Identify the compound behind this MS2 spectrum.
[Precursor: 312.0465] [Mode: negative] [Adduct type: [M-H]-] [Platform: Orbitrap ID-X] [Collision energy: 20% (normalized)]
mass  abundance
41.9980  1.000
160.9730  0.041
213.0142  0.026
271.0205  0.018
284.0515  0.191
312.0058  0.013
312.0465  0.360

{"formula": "C12H9F6NO2", "smiles": "CC1NC(=O)OC1c1cc(C(F)(F)F)cc(C(F)(F)F)c1"}
